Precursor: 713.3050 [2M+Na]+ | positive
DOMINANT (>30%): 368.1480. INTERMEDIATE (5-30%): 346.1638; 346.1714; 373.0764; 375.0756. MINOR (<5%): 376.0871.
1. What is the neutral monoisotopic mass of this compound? 345.1576
2. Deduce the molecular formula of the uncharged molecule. C19H23NO5
3. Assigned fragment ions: 368.1480 C19H23NNaO5+
4. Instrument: Bruker timsTOF Pro 2
5. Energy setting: 40 eV
6. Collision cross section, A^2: 260.9
